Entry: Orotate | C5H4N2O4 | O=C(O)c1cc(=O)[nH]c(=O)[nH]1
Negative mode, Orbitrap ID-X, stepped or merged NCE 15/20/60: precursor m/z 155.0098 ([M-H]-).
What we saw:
MZ | I
---: | ---:
41.9981 | 25
111.0196 | 100
155.0096 | 4
